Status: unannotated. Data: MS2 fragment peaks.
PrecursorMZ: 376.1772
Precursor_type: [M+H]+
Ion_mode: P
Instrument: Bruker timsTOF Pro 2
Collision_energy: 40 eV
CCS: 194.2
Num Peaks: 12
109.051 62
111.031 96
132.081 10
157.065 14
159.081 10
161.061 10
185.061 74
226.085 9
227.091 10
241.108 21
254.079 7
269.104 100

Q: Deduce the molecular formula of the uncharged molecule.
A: C21H21N5O2
Q: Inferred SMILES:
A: n1cnc2n1C(c1ccc(OC)cc1)C(C(=O)Nc1ccccc1C)=C(C)N2
